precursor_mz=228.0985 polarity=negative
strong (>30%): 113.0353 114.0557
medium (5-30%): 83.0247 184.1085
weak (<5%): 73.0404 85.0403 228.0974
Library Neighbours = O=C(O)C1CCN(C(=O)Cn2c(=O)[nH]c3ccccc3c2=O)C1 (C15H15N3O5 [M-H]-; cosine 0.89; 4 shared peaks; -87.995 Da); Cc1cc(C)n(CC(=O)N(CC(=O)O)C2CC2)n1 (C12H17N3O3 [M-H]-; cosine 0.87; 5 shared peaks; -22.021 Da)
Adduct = [M-H]-
Neutral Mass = 229.1063
Formula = C9H15N3O4
Fragments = 184.1085 C8H14N3O2-; 114.0557 C5H8NO2-; 113.0353 C4H5N2O2-; 85.0403 C3H5N2O-; 83.0247 C3H3N2O-
Neutral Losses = CO2 (carbon dioxide) to 184.1085
Class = Amino acids, peptides, and analogues
Smiles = NCC(=O)NCC(=O)N1CCCC1C(=O)O
Name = H-Gly-Gly-Pro-OH
Instrument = Orbitrap ID-X
Collision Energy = NCE 30%
